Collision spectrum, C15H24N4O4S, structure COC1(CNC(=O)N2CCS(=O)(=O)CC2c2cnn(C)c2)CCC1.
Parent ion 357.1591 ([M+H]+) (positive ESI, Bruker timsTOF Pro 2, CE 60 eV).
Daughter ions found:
- 67.0416;3 "C4H5N+"
- 67.0544;11 "C5H7+"
- 68.0498;10 "C4H6N+"
- 69.0573;3 "C4H7N+"
- 80.0495;17 "C5H6N+"
- 81.0572;4 "C5H7N+"
- 82.0653;11 "C5H8N+"
- 83.0606;15 "C4H7N2+"
- 84.0809;15 "C5H10N+"
- 93.0452;4 "C5H5N2+"
- 95.0608;4 "C5H7N2+"
- 105.9958;16 "C2H4NO2S+"
- 107.0606;51 "C6H7N2+"
- 108.0684;85 "C6H8N2+"
- 109.0762;100 "C6H9N2+"
- 134.0274;40 "C4H8NO2S+"
CCS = 183.3
